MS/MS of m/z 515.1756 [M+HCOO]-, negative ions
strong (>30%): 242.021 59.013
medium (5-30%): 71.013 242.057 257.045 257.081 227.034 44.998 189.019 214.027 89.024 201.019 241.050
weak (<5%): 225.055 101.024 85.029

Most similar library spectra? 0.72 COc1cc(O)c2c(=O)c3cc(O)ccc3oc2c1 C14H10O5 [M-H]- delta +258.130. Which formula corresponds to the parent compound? C22H30O11. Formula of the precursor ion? C23H31O13-. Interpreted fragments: 257.081 C15H13O4-, 214.027 C12H6O4-, 201.019 C11H5O4-, 189.019 C10H5O4-, 89.024 C3H5O3-, 71.013 C3H3O2-, 59.013 C2H3O2-, 44.998 CHO2-. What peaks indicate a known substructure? 59.013 = acetate or sugar cross-ring ion. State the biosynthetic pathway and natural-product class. Shikimates and Phenylpropanoids; Coumarins; Simple coumarins. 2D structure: COc1cc2oc(=O)ccc2c(OC)c1CC(O)C(C)(C)OC1OC(CO)C(O)C(O)C1O. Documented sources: Toddalia asiatica. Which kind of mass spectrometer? Orbitrap ID-X. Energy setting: 60% (normalized).
